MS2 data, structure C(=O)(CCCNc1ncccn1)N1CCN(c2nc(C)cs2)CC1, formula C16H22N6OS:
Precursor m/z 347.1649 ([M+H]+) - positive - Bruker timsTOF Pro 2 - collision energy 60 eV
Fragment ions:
Abundant [30-100%]:
96.0567 [C4H6N3+] 108.0565 [C5H6N3+] 167.0647 [C8H11N2S+]
Less abundant [5-30%]:
73.0116 79.0303 [C4H3N2+] 114.0380 119.0611 [C7H7N2+] 125.0177 [C5H5N2S+] 136.0879 [C7H10N3+] 139.0335 [C6H7N2S+] 140.0292 141.0488 [C6H9N2S+] 146.0721 [C8H8N3+] 152.0409 [C7H8N2S+] 164.0827 [C8H10N3O+] 168.0628
Collision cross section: 186.8
